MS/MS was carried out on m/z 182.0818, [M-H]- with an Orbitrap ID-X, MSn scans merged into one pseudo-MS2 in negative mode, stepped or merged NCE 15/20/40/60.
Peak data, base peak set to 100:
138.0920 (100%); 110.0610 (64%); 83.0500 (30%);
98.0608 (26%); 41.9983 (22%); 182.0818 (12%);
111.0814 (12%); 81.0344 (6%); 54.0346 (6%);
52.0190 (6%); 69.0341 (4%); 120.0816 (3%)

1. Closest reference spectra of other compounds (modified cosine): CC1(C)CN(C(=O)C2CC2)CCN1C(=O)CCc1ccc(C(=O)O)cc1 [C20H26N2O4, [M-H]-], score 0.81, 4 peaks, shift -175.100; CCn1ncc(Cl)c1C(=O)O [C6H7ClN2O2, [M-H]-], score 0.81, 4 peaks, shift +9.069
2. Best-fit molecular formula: C9H13NO3
3. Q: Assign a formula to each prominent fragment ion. 138.0920 C8H12NO-; 110.0610 C6H8NO-; 83.0500 C5H7O-
4. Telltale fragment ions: 41.9983 = cyanate
5. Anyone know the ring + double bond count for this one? 4
6. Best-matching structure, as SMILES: O=C(O)C1(C(=O)NC2CC2)CCC1
